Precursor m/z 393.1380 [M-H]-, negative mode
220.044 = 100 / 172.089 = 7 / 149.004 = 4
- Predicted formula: C21H22N4O2S
- Label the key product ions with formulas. 220.044 C11H10NO2S-, 172.089 C10H10N3-
- Calc. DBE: 13
- Annotated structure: Cc1cn(-c2ccccc2)nc1NC(=O)c1ccccc1SCC(=O)N(C)C
- MS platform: Bruker timsTOF Pro 2
- Which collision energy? 20/40 eV combined
- Collision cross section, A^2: 198.8
